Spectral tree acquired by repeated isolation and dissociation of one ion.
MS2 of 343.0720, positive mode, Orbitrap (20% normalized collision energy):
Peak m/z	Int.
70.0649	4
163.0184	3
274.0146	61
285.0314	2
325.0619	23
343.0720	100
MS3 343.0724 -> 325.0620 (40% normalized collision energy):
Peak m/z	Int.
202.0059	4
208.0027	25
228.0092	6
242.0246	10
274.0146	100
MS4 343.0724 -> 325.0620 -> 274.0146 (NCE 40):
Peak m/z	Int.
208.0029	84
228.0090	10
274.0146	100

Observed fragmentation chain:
C15H14F3N2O2S+ -(H2O)-> C15H12F3N2OS+ -(CH6FN)-> C14H6F2NOS+
{"adduct": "[M+H]+", "formula": "C15H13F3N2O2S", "smiles": "CC1(O)CN(C(=O)c2nc(-c3cccc(C(F)(F)F)c3)cs2)C1"}
